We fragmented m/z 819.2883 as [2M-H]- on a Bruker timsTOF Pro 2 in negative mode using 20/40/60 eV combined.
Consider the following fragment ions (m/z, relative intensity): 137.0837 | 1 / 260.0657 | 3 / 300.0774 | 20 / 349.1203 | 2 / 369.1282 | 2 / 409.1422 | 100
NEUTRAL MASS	410.1478
FORMULA	C18H18F4N6O
PRECURSOR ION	C36H35F8N12O2-
SMILES	CCc1nc(CN2CCC(c3nc(-c4cccc(F)c4)no3)(C(F)(F)F)C2)n[nH]1
